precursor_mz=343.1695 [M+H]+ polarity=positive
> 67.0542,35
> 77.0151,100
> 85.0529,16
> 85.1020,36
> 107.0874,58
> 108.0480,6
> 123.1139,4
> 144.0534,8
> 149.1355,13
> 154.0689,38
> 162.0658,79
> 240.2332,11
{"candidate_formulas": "C17H22N6S (-1.3 ppm), C16H26N2O4S (+2.6 ppm), C20H18N6 (+8.6 ppm); 57 CHNOPSFCl formulas within 10 ppm", "formula": "C16H26N2O4S", "smiles": "NC(=O)C1CN(S(=O)(=O)CC2C3CC4CC(C3)CC2C4)CCO1", "name": "4-[(adamantan-2-yl)methanesulfonyl]morpholine-2-carboxamide", "instrument": "Bruker timsTOF Pro 2", "collision_energy": "40 eV"}
